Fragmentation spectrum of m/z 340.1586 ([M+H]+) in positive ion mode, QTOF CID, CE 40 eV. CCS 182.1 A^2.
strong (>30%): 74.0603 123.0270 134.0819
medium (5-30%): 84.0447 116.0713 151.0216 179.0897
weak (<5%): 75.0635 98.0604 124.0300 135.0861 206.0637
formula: C17H25NO4S
smiles: COC(=O)C(C)(CO)NC(=O)CSc1ccc(C(C)(C)C)cc1
name: methyl 2-{2-[(4-tert-butylphenyl)sulfanyl]acetamido}-3-hydroxy-2-methylpropanoate
